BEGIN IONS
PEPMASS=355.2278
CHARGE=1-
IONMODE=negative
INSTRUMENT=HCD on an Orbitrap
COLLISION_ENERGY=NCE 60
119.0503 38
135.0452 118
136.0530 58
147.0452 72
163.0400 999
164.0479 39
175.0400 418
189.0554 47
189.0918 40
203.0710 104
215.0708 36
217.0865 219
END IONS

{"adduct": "[M-H]-", "neutral_mass": "356.2351", "precursor_ion": "C23H31O3-", "fragments": "217.0865 C13H13O3-, 203.0710 C12H11O3-, 189.0918 C12H13O2-, 189.0554 C11H9O3-, 163.0400 C9H7O3-, 147.0452 C9H7O2-, 136.0530 C8H8O2-, 135.0452 C8H7O2-", "formula": "C23H32O3", "rdbe": "8", "class": "Prenol lipids / Sesquiterpenoids", "groups": "aldehyde, phenol, benzene ring, prenyl", "smiles": "CC(C)=CCCC(C)=CCCC(C)=CCc1c(O)cc(C)c(C=O)c1O", "name": "Ilicicolin B"}
